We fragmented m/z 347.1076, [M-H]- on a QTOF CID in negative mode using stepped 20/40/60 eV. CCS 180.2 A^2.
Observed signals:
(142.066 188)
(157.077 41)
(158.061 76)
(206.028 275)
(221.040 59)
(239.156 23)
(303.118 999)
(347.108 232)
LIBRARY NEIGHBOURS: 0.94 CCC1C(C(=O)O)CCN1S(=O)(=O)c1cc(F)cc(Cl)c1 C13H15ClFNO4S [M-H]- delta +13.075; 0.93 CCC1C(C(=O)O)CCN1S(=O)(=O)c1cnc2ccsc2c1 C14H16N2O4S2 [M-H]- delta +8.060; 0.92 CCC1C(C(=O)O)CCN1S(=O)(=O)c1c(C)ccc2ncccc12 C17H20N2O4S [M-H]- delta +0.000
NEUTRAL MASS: 348.1144
CANDIDATE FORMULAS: C17H20N2O4S (+1.4 ppm), C14H21FN2O5S (-1.9 ppm), C13H19F2N4O3P (-4.0 ppm); 92 CHNOPSFCl formulas within 10 ppm
FORMULA: C17H20N2O4S
FRAGMENTS: 303.118 C16H19N2O2S-, 206.028 C10H8NO2S-, 142.066 C10H8N-
SMILES: CCC1C(C(=O)O)CCN1S(=O)(=O)c1cccc2ccc(C)nc12
